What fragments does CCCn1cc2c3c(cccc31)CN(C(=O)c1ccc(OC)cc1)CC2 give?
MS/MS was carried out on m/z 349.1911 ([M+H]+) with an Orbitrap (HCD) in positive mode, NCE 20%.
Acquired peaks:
big peaks (30-100%): 135.0435 [C8H7O2+] 304.1338 [C20H18NO2+] 349.1910 [C22H25N2O2+] | mid-size peaks (5-30%): 120.0804 [C8H10N+] 132.0804 [C9H10N+] 186.1272 [C13H16N+] | small peaks (0-5%): 157.0647 198.1274 [C14H16N+]
